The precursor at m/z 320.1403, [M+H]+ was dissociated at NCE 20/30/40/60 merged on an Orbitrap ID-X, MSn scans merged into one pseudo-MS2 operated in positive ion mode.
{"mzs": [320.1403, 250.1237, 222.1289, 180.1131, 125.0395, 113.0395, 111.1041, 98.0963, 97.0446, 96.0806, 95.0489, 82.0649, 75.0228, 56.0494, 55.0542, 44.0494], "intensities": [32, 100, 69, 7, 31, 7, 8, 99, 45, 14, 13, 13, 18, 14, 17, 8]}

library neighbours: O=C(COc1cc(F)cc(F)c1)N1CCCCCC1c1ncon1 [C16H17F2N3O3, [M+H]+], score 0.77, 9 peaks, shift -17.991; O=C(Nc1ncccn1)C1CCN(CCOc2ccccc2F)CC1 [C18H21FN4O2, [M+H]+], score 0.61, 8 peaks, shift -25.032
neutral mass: 319.1332
formula: C16H18FN3O3
fragments: 250.1237 C14H17FNO2+; 222.1289 C13H17FNO+; 125.0395 C7H6FO+; 98.0963 C6H12N+; 97.0446 C6H6F+
groups: amide, benzene ring, aryl fluoride
smiles: O=C(COc1ccccc1F)N1CCCCCC1c1ncon1
